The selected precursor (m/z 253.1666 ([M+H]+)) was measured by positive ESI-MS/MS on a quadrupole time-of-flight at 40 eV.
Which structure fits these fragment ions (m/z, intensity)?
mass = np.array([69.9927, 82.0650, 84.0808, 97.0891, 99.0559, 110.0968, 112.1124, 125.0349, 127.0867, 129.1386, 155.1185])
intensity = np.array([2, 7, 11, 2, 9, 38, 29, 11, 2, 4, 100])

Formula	C12H20N4O2
Smiles	c1(NC(=O)NCC2CCN(CC)C2)cc(C)on1
